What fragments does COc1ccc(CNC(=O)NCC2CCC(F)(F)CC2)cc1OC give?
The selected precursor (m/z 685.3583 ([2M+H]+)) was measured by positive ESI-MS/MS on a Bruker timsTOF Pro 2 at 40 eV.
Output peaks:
- large [30-100%]: 151.0755
- medium [5-30%]: 185.1088	205.1151
- small [0-5%]: 139.0755
CCS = 255.7
